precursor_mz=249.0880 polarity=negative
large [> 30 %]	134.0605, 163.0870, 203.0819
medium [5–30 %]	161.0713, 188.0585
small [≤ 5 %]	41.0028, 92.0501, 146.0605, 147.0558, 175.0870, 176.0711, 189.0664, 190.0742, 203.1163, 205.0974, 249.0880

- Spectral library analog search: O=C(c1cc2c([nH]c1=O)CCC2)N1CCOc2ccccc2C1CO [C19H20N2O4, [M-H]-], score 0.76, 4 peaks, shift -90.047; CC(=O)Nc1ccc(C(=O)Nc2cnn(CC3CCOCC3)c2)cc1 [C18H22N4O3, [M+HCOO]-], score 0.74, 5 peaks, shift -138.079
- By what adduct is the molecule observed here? [M-H]-
- Formulas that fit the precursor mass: C12H14N2O4 (-0.3 ppm), C10H16F2N2OS (+0.5 ppm), C7H15ClN6O2 (+3.1 ppm), C9H15FN2O5 (-4.9 ppm); 6 CHNOPSFCl formulas within 5 ppm
- What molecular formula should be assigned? C12H14N2O4
- Formula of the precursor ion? C12H13N2O4-
- Assign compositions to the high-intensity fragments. 203.0819 C11H11N2O2-, 163.0870 C9H11N2O-, 134.0605 C8H8NO-
- SMILES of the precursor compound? CC(=O)Nc1ccc(C(=O)N(C)CC(=O)O)cc1
- MS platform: Orbitrap ID-X
- Collision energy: 30% (normalized)
